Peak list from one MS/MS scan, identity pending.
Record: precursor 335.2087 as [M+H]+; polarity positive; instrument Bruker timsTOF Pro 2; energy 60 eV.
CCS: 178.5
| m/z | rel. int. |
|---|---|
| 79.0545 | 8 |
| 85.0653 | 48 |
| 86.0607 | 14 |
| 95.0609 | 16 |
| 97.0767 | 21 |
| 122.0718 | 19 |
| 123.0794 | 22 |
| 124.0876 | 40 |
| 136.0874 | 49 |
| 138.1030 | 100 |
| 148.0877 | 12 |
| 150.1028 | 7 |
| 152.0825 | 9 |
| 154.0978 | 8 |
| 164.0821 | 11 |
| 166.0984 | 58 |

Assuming [M+H]+, what neutral mass results? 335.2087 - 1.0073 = 334.2014 Da.
Mass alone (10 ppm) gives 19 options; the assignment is C17H26N4O3, error +2.8 ppm, RDBE 7.
Breaking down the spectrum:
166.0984 C8H12N3O+, loss of C9H15NO2
138.1030 C7H12N3+, loss of C10H15NO3
136.0874 C7H10N3+, loss of C10H17NO3
124.0876 C6H10N3+, loss of C11H17NO3
123.0794 C8H11O+, loss of C9H16N4O2
122.0718 C6H8N3+, loss of C11H19NO3
85.0653 C5H9O+, loss of C12H18N4O2
Suggested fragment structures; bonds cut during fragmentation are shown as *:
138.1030 *C(*)c1ccnc(N(C)C)n1
136.0874 *C(*)c1ccnc(N(C)C)n1
124.0876 *c1ccnc(N(C)C)n1
122.0718 *c1ccnc(N(C)C)n1
Match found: C17H26N4O3 / CN(C)c1nccc(C2CN(C(=O)CC3CCCCO3)CCO2)n1
